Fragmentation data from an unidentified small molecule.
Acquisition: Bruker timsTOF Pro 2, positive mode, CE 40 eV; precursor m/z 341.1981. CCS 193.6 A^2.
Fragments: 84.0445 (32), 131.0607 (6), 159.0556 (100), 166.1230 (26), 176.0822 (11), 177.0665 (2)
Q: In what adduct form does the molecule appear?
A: [M+H]+
Q: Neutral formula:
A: C19H24N4O2
Q: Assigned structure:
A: Cc1cccc2nc(C(=O)NC3CC(=O)N(C4CCCCC4)C3)cn12
